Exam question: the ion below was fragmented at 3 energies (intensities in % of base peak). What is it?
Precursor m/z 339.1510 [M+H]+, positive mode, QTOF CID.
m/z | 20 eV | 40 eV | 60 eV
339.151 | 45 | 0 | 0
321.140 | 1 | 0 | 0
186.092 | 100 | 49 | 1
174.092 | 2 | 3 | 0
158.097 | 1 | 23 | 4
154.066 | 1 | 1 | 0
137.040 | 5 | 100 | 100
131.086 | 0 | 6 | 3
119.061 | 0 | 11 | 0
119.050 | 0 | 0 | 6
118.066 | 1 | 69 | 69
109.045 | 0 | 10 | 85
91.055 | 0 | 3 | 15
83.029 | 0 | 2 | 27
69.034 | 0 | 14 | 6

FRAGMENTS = 137.040 C8H6FO+, 109.045 C7H6F+, 91.055 C7H7+
FORMULA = C20H19FN2O2
SMILES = Cc1ccc(-c2nc(CCNC(=O)c3ccc(C)cc3F)co2)cc1
